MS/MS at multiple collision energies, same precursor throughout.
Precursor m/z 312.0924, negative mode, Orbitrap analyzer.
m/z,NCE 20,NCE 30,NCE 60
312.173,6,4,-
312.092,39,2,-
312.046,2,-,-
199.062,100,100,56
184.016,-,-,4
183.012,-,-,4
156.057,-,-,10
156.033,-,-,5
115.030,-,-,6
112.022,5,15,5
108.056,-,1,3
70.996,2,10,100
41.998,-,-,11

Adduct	[M-H]-
Fragments	199.062 C10H7N4O-; 112.022 C5H6NS-; 41.998 CNO-
Formula	C15H15N5OS
Smiles	Cc1nc(-c2cccc(NC(=O)c3sc(C)nc3C)c2)n[nH]1
